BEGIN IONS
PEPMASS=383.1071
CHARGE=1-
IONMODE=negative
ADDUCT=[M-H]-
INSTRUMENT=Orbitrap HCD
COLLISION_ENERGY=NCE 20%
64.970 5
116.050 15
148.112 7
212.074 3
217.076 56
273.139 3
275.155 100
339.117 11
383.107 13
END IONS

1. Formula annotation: C20H20N2O4S
2. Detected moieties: carboxylic acid; aniline nitrogen; sulfonamide; benzene ring; pyridine
3. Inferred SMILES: CCCCN(c1ccccc1C(=O)O)S(=O)(=O)c1cccc2cccnc12
